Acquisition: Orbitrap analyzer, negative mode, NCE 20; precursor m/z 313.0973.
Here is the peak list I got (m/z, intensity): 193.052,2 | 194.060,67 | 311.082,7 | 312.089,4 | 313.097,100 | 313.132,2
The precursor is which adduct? [M-H]-. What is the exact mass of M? 314.1055. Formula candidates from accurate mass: C10H20F2N4OS2 (-0.3 ppm), C11H20ClFN2O5 (+0.3 ppm), C10H20FN2O6P (+0.9 ppm), C10H12F2N8O2 (-1.8 ppm), C20H14N2O2 (-3.0 ppm); 27 CHNOPSFCl formulas within 5 ppm. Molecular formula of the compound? C20H14N2O2. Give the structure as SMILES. O=C(Nc1ccccc1)c1ccc2noc(-c3ccccc3)c2c1.
